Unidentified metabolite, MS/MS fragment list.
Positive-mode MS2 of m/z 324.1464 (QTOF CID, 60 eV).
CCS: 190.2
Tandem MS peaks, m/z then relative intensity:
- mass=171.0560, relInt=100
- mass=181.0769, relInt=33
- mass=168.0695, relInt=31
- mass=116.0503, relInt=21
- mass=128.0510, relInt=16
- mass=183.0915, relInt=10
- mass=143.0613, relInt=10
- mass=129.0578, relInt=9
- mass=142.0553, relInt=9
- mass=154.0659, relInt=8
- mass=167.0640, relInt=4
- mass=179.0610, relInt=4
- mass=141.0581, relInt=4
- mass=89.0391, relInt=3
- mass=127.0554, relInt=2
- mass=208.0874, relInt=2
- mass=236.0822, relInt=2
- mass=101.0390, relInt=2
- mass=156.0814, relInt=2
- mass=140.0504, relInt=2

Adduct [M+H]+ -> M = 324.1464 - 1.0073 = 323.1391 Da
Elemental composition C17H17N5O2 (+2.8 ppm, RDBE 12), picked from 34 formulas within 10 ppm.
Fragment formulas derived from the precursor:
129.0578 C9H7N+, loss of C8H11N4O2
128.0510 C9H6N+, loss of C8H12N4O2
Parts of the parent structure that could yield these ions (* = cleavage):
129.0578 *c1cccc2ncccc12
128.0510 *c1cccc2ncccc12
On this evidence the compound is rac-N-[(1R,2R)-2-hydroxycyclobutyl]-5-methyl-1-(quinolin-5-yl)-1H-1,2,3-triazole-4-carboxamide (C17H17N5O2), SMILES Cc1c(C(=O)NC2CCC2O)nnn1-c1cccc2ncccc12.
